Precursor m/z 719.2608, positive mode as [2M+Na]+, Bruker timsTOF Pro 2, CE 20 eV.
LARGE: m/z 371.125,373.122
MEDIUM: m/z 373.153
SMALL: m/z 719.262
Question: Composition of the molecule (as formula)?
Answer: C17H21ClN4O2
Question: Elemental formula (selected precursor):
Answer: C34H42Cl2N8NaO4+
